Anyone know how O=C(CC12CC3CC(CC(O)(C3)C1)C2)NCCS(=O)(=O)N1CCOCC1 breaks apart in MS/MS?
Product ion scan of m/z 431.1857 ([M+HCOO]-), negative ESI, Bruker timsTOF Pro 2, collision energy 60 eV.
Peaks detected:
63.963=139
120.012=217
150.023=999
208.134=159
250.142=22
